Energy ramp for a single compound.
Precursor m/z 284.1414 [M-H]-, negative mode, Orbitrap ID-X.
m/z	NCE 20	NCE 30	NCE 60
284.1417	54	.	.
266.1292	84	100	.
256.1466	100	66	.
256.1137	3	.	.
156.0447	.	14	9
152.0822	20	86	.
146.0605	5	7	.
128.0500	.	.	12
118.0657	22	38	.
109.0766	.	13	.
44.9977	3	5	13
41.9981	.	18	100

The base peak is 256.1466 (C15H18N3O-) when the collision energy is low and 41.9981 (CNO-) when it is high.
FRAGMENTS	266.1292 C16H16N3O-, 256.1466 C15H18N3O-, 156.0447 C10H6NO-, 152.0822 C7H10N3O-, 128.0500 C9H6N-, 118.0657 C8H8N-, 109.0766 C6H9N2-, 41.9981 CNO-
FORMULA	C16H19N3O2
SMILES	CCc1nn(C)cc1C(=O)NC1c2ccccc2CC1O
